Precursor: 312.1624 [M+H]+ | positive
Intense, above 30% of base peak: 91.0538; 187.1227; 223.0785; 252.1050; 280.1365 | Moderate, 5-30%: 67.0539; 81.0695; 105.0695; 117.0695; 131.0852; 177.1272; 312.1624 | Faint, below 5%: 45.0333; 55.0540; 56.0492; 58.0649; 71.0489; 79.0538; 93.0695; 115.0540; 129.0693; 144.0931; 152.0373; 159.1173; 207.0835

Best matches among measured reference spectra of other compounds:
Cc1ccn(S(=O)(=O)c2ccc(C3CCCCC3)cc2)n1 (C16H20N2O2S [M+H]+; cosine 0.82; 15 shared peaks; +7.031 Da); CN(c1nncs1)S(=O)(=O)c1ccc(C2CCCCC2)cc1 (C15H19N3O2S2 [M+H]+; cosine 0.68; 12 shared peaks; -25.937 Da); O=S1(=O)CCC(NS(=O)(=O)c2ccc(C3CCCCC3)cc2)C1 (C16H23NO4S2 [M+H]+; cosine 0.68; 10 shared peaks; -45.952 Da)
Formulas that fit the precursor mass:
C16H25NO3S (-1.3 ppm), C11H26ClN5OS (+1.5 ppm), C17H18FN5 (+1.6 ppm), C10H26N5O2PS (+2.1 ppm), C14H19F2N5O (-2.1 ppm); 12 CHNOPSFCl formulas within 5 ppm
Molecular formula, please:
C16H25NO3S
Elemental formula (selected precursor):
C16H26NO3S+
What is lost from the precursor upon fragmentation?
CH4O (methanol) to 280.1365
Are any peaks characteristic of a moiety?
91.0538 = benzyl/tropylium
Translate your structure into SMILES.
C1CCCC(c2ccc(S(=O)(=O)NCCCOC)cc2)C1
Instrument:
Orbitrap ID-X
Which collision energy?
NCE 20/30/60 merged
